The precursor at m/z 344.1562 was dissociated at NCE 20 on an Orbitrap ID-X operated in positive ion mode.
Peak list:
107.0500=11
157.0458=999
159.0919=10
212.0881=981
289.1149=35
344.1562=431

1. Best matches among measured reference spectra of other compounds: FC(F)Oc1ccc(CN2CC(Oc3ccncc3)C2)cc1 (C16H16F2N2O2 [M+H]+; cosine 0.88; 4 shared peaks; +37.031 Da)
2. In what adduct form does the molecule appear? [M+H]+
3. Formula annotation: C19H19F2N3O
4. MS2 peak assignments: 212.0881 C11H12F2NO+; 157.0458 C8H7F2O+
5. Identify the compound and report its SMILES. Cc1nc2ccccc2n1C1CN(Cc2ccc(OC(F)F)cc2)C1
